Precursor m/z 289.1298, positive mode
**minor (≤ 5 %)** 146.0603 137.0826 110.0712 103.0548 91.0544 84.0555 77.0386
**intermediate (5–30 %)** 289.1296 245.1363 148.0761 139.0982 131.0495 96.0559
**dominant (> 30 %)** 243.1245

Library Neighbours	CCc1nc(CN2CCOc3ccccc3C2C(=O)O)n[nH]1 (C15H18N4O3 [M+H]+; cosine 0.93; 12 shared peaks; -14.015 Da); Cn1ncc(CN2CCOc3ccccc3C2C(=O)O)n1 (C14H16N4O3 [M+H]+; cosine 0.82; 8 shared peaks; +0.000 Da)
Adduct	[M+H]+
Candidate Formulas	C14H16N4O3 (+1.0 ppm), C7H22ClN6O2P (-1.8 ppm), C9H17ClN8O (+4.0 ppm), C8H17N8O2P (+4.6 ppm); 29 CHNOPSFCl formulas within 10 ppm
Formula	C14H16N4O3
Fragments	243.1245 C13H15N4O+, 148.0761 C9H10NO+, 139.0982 C6H11N4+, 131.0495 C9H7O+, 96.0559 C4H6N3+
Rdbe	9
Smiles	[nH]1nc(C)nc1CN1CCOc2ccccc2C1C(=O)O
Name	4-[(3-methyl-1H-1,2,4-triazol-5-yl)methyl]-2,3,4,5-tetrahydro-1,4-benzoxazepine-5-carboxylic acid
Instrument	Bruker timsTOF Pro 2
Collision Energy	stepped 20/40/60 eV
Ccs	162.8
